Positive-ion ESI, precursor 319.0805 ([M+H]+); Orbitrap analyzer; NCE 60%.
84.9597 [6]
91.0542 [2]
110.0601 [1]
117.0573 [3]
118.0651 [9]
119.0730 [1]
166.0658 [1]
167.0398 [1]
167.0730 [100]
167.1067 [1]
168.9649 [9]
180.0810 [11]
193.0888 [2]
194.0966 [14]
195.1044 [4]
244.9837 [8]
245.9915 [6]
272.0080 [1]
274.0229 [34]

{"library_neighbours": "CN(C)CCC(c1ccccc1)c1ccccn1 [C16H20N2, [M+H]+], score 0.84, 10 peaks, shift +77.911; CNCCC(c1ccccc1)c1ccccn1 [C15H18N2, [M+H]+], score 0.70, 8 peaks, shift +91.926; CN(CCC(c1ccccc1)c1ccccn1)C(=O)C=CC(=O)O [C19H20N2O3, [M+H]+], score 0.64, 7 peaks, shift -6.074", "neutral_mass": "318.0732", "formula": "C16H19BrN2", "precursor_ion": "C16H20BrN2+", "fragments": "274.0229 C14H13BrN+, 194.0966 C14H12N+, 167.0730 C12H9N+", "smiles": "CN(C)CCC(c1ccc(Br)cc1)c1ccccn1", "name": "Brompheniramine"}
